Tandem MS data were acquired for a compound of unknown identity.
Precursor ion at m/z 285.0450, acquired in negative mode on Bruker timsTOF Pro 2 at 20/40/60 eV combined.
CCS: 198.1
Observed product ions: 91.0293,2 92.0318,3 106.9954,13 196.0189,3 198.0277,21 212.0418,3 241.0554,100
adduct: [M-H]-
precursor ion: C13H9N4O2S-
formula: C13H10N4O2S
smiles: Cn1nncc1C=Cc1nc2ccc(C(=O)O)cc2s1
name: 2-[2-(1-methyl-1H-1,2,3-triazol-5-yl)ethenyl]-1,3-benzothiazole-6-carboxylic acid
